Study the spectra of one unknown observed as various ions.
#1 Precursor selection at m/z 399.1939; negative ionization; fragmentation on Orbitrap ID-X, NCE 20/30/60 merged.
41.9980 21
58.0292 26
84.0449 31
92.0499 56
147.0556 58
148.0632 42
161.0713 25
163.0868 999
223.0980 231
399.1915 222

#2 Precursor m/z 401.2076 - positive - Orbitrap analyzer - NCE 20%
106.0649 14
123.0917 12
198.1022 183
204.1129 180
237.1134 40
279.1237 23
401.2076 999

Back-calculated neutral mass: 400.2012 from 399.1939 as [M-H]-, 400.2003 from 401.2076 as [M+H]+.
{"formula": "C23H24N6O", "fragments": "from the [M+H]+ precursor, 237.1134 C14H13N4+", "smiles": "Cc1ccc(-c2nc3cnccn3c2NCCC(=O)NC(C)c2ccccn2)cc1"}
